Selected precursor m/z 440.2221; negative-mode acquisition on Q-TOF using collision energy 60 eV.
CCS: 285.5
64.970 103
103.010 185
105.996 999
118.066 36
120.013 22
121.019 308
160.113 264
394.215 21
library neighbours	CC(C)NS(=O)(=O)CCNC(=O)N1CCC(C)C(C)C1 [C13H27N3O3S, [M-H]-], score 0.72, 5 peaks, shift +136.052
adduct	[M+HCOO]-
formula	C20H33N3O3S
smiles	CC1CCC(N(C)C(=O)NCc2ccc(CS(=O)(=O)NC(C)C)cc2)CC1
